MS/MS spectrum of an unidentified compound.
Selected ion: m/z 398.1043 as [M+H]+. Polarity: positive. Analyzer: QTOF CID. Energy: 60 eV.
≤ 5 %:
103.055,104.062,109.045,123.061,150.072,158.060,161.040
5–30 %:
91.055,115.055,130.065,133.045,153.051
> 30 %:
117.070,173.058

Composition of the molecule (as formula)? C19H18F3NO3S
What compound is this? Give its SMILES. O=C(Cc1cccc(CC(F)(F)F)c1)NC1CS(=O)(=O)Cc2ccccc21
